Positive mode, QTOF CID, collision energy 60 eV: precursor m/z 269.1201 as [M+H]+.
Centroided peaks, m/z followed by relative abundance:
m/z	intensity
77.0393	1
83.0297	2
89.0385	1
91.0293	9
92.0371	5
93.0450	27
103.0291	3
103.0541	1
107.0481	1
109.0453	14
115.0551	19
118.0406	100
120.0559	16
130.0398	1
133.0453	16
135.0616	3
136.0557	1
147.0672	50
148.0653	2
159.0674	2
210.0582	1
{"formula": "C15H13FN4", "smiles": "Fc1cccc2c1CN(c1ncnc3[nH]ccc13)CC2", "name": "8-fluoro-2-{7H-pyrrolo[2,3-d]pyrimidin-4-yl}-1,2,3,4-tetrahydroisoquinoline"}
